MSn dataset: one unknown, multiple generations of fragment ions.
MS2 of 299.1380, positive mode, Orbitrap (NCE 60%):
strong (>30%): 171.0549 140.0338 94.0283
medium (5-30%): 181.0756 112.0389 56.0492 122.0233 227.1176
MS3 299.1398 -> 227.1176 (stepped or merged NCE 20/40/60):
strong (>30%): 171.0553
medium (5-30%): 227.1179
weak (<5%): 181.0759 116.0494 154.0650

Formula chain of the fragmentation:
C17H19N2O3+ -(C3H4O2)-> C14H15N2O+
Adduct	[M+H]+
Formula	C17H18N2O3
Smiles	CCCCN(C(=O)c1cccc(C(=O)O)n1)c1ccccc1
